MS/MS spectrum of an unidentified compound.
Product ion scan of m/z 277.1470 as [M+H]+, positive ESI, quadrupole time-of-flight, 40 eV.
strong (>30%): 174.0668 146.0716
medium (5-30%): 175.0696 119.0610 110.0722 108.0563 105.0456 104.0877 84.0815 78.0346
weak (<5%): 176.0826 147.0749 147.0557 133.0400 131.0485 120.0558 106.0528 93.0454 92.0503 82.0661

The [M+H]+ assignment implies a neutral mass of 277.1470 - 1.0073 = 276.1397 Da.
Only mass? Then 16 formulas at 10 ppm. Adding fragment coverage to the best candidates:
C14H17FN4O +3.9 ppm, 96%
C14H20N4S -4.1 ppm, 52%
C17H16N4 +8.1 ppm, 52%
C7H14F2N10 +9.5 ppm, 57%
Taking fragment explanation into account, C14H17FN4O ranks highest (+3.9 ppm; RDBE 8).
Breaking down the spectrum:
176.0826 C9H10N3O+, loss of C5H8FN
174.0668 C9H8N3O+, loss of C5H10FN
146.0716 C8H8N3+, loss of C6H10FNO
104.0877 C5H11FN+, loss of C9H7N3O
84.0815 C5H10N+, loss of C9H8FN3O
Fragment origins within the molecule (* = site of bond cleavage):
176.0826 *C(=O)c1cnc2cc(C)nn2c1C
174.0668 *C(=O)c1cnc2cc(C)nn2c1C
146.0716 *c1cnc2cc(C)nn2c1C
104.0877 *N1CCC(C)(F)C1
Note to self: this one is Cc1cc2ncc(C(=O)N3CCC(C)(F)C3)c(C)n2n1, C14H17FN4O.
